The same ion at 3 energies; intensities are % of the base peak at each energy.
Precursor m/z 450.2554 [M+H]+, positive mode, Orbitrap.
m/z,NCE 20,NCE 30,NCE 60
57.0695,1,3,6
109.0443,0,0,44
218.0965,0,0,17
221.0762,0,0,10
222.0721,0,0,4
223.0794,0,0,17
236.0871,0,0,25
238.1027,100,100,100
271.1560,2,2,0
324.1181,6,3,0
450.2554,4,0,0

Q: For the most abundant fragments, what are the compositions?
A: 238.1027 C16H13FN+; 236.0871 C16H11FN+; 223.0794 C15H10FN+; 221.0762 C16H10F+; 218.0965 C16H12N+; 109.0443 C7H6F+
Q: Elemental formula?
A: C27H32FN3O2
Q: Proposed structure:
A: O=C(NCC1CCCO1)C1CCN(Cc2cc3ccccc3n2Cc2ccc(F)cc2)CC1
Q: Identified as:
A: 1-({1-[(4-FLUOROPHENYL)METHYL]-1H-INDOL-2-YL}METHYL)-N-[(OXOLAN-2-YL)METHYL]PIPERIDINE-4-CARBOXAMIDE
